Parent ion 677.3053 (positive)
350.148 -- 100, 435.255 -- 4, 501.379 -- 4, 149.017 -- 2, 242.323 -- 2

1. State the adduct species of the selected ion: [2M+Na]+
2. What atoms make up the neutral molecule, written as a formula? C18H21N3O3
3. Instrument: Bruker timsTOF Pro 2
4. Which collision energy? 40 eV
5. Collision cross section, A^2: 258.8
